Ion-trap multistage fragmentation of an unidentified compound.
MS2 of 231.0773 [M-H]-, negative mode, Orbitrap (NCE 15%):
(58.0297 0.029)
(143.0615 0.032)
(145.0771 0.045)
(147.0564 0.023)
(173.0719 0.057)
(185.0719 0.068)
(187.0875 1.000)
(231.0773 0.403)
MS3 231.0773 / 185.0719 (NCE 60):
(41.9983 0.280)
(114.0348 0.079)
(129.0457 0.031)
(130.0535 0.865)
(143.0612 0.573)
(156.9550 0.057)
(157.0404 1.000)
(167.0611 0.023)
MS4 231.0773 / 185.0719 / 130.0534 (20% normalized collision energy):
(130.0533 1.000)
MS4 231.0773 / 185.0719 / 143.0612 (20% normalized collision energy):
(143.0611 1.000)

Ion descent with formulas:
C12H11N2O3-, minus CH2O2 gives C11H9N2O-, minus C3H3O gives C8H6N2-
C12H11N2O3-, minus CH2O2 gives C11H9N2O-, minus C2H2O gives C9H7N2-
{"formula": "C12H12N2O3", "smiles": "CC(=O)Nc1cccc2c1ccn2CC(=O)O"}
